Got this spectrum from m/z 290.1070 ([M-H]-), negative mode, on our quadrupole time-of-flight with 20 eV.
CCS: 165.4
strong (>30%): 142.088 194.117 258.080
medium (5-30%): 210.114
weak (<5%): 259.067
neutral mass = 291.1140
candidate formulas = C12H21NO5S (+0.8 ppm), C14H18N3O2P (+2.1 ppm), C8H20F2N3O4P (-5.7 ppm), C10H18FN5O2S (-7.7 ppm), C11H22N3O2PS (-9.5 ppm); 29 CHNOPSFCl formulas within 10 ppm
formula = C12H21NO5S
neutral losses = CH4O (methanol) to 258.080
name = N-(4-methoxy-1,1-dioxo-1lambda6-thiolan-3-yl)-2-methyloxane-4-carboxamide
smiles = COC1CS(=O)(=O)CC1NC(=O)C1CCOC(C)C1
